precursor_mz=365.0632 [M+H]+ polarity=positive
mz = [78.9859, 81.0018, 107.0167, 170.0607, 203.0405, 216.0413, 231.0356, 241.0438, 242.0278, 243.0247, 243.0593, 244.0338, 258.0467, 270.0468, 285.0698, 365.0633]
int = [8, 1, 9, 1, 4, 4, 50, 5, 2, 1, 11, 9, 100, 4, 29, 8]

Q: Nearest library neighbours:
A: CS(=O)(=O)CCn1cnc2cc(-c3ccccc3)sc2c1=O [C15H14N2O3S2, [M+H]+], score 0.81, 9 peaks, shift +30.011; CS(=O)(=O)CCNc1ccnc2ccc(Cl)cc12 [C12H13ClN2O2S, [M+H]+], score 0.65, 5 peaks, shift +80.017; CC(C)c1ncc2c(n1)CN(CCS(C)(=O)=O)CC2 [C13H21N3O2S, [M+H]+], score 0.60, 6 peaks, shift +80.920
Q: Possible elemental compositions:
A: C11H11F3N6O3S (-1.7 ppm), C16H16N2O4S2 (+2.1 ppm), C10H16ClF3N4O3S (-6.7 ppm), C13H17ClF4O3S (+9.9 ppm); 159 CHNOPSFCl formulas within 10 ppm
Q: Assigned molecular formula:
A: C16H16N2O4S2
Q: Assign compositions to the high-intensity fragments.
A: 285.0698 C15H13N2O2S+, 270.0468 C14H10N2O2S+, 258.0467 C13H10N2O2S+, 243.0593 C13H11N2OS+, 241.0438 C13H9N2OS+, 107.0167 C3H7O2S+, 78.9859 CH3O2S+
Q: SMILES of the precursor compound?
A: COc1ccc(-c2cc3ncn(CCS(C)(=O)=O)c(=O)c3s2)cc1
Q: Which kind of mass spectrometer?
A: Bruker timsTOF Pro 2
Q: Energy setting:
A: 40 eV
Q: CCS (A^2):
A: 184.6
